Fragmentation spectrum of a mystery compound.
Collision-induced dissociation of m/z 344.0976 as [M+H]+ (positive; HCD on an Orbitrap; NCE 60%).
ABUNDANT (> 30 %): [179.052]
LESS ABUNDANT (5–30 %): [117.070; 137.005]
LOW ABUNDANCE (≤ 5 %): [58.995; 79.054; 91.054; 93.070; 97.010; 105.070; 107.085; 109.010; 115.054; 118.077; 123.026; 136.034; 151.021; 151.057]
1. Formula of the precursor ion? C15H22NO4S2+
2. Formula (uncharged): C15H21NO4S2
3. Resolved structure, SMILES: C1CCC(CS(=O)(=O)NC(=O)c2cc3c(s2)CCC(C)C3)O1
